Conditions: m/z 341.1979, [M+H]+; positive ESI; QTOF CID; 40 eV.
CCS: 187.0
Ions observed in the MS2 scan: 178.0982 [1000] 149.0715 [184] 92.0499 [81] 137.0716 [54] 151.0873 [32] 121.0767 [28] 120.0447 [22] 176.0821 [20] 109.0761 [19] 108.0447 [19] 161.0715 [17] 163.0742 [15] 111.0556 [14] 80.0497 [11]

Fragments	178.0982 C9H12N3O+; 151.0873 C8H11N2O+; 149.0715 C8H9N2O+; 137.0716 C7H9N2O+
Formula	C19H24N4O2
Rdbe	10
Groups	amide, tertiary amine, benzene ring, pyrimidine
Smiles	N1(CC(=O)Nc2c(C)cc(C)cc2C)CCc2c(ncn(C)c2=O)C1
